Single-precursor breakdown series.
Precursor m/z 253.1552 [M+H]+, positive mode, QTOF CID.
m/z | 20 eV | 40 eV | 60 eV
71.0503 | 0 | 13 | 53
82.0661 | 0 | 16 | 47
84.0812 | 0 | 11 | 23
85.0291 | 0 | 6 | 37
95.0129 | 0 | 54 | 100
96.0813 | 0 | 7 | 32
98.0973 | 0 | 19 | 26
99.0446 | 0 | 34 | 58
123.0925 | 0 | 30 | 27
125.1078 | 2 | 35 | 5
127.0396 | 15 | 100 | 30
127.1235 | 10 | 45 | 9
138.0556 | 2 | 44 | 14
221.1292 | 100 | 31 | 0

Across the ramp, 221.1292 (C12H17N2O2+) is the base peak at the low end and 95.0129 (C5H3O2+) at the high end.
FRAGMENTS	221.1292 C12H17N2O2+; 138.0556 C7H8NO2+; 127.1235 C7H15N2+; 127.0396 C6H7O3+; 125.1078 C7H13N2+; 123.0925 C7H11N2+; 99.0446 C5H7O2+; 98.0973 C6H12N+
FORMULA	C13H20N2O3
SMILES	COC(=O)C1CC1C(=O)N1CCN(C2CC2)CC1
NAME	methyl 2-(4-cyclopropylpiperazine-1-carbonyl)cyclopropane-1-carboxylate
